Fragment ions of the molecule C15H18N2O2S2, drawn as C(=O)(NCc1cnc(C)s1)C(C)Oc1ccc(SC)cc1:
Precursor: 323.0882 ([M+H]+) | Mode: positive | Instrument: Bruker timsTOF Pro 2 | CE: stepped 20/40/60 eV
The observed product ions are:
[80.050] 12
[86.007] 11
[109.053] 27
[112.022] 14
[126.038] 28
[127.034] 100
[184.067] 29
[323.089] 74
